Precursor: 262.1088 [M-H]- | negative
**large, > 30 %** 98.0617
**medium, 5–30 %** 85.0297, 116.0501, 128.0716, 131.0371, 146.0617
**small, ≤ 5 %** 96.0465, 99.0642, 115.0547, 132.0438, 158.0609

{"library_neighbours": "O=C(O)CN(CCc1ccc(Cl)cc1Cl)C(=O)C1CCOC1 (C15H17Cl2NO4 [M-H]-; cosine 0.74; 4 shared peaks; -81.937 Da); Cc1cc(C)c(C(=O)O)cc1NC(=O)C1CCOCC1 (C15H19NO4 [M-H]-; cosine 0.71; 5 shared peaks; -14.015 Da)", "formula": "C14H17NO4", "precursor_ion": "C14H16NO4-", "fragments": "146.0617 C9H8NO-, 128.0716 C6H10NO2-, 116.0501 C8H6N-, 98.0617 C5H8NO-, 85.0297 C4H5O2-", "rdbe": "7", "smiles": "Cc1c(C(=O)O)cccc1N(C)C(=O)C1CCOC1", "instrument": "Bruker timsTOF Pro 2", "collision_energy": "60 eV", "ccs": "165.9"}
